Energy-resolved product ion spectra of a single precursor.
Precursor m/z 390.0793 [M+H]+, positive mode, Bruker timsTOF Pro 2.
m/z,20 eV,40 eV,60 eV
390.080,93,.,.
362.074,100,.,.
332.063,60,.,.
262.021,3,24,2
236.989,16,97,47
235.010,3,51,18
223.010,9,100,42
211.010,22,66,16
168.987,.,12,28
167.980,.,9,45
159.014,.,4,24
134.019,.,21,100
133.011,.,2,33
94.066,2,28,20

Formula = C17H16ClN5O2S
Smiles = CC1(Cn2cc(C(=O)Nc3nc(-c4ccc(Cl)cc4)cs3)nn2)COC1
Name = N-[4-(4-chlorophenyl)-1,3-thiazol-2-yl]-1-[(3-methyloxetan-3-yl)methyl]-1H-1,2,3-triazole-4-carboxamide
